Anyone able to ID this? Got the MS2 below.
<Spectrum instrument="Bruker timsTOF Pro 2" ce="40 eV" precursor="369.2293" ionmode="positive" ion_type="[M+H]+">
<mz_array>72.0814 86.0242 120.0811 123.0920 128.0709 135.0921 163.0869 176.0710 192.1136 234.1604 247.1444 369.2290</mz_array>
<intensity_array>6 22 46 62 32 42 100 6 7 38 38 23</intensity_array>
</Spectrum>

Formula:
C21H28N4O2
Substructures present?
amide, benzene ring, imidazole
Predicted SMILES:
CCCN(CC(=O)Nc1ccccc1C)C(=O)Cn1cnc2c1CCCC2
Name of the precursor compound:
N-(2-methylphenyl)-2-[N-propyl-2-(4,5,6,7-tetrahydro-1H-1,3-benzodiazol-1-yl)acetamido]acetamide
